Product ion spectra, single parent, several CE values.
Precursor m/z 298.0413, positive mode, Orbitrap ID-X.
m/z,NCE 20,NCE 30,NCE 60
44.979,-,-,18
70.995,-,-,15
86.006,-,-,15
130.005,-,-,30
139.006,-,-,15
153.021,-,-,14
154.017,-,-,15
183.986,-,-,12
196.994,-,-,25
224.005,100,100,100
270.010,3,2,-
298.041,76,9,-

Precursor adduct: [M+H]+
So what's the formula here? C12H12ClN3O2S
Enter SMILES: CCOC(=O)Cc1csc(Nc2ccc(Cl)cn2)n1
